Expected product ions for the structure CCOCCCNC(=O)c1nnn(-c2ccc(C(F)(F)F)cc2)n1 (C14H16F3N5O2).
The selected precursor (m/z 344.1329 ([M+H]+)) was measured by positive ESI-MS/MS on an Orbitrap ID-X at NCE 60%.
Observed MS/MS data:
58.065 (11)[C3H8N+] 74.023 (51) 102.055 (40)[C4H8NO2+] 109.045 (17)[C7H6F+] 117.057 (28) 140.031 (17) 145.026 (9)[C7H4F3+] 151.035 (11) 157.026 (21) 159.042 (74) 160.037 (15) 166.046 (100) 172.037 (12) 185.032 (11) 186.053 (48) 194.041 (20) 212.043 (21) 213.027 (77) 214.048 (21) 231.038 (96)
